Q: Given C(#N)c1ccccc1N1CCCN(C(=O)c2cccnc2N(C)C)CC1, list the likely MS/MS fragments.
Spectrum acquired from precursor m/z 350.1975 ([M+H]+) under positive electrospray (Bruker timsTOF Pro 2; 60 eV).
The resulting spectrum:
78.034;100 = C5H4N+
80.049;40 = C5H6N+
92.050;29 = C6H6N+
93.045;16 = C5H5N2+
94.065;43 = C6H8N+
121.076;72 = C7H9N2+
122.060;15
149.071;88 = C8H9N2O+
